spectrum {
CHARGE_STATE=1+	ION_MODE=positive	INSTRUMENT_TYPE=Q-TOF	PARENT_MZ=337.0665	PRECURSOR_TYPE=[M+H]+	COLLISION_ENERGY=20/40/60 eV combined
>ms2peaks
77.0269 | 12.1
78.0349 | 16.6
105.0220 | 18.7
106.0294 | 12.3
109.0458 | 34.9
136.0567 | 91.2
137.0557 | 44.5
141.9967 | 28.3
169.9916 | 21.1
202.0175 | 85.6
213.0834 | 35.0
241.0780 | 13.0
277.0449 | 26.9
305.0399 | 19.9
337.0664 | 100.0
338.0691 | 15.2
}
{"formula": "C15H13FN2O4S", "smiles": "COC(=O)c1ccc(S(=O)(=O)N2CCc3c(F)cccc32)cn1", "name": "methyl 5-[(4-fluoro-2,3-dihydro-1H-indol-1-yl)sulfonyl]pyridine-2-carboxylate"}
